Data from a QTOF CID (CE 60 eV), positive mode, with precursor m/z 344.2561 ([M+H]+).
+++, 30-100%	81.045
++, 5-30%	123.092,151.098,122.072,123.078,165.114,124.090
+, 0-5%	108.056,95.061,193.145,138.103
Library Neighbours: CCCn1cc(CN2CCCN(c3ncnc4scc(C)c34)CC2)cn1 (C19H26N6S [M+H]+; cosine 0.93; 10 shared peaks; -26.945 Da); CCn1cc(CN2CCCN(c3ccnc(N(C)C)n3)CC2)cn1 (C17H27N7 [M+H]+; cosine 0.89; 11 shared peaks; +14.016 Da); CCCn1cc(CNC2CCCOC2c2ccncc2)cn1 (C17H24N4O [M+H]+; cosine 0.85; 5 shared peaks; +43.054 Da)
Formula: C18H29N7
Fragments: 151.098 C7H11N4+, 123.092 C7H11N2+, 81.045 C4H5N2+
Smiles: CCCn1cc(CN2CCCN(c3ccnc(N(C)C)n3)CC2)cn1
Name: N,N-dimethyl-4-{4-[(1-propyl-1H-pyrazol-4-yl)methyl]-1,4-diazepan-1-yl}pyrimidin-2-amine
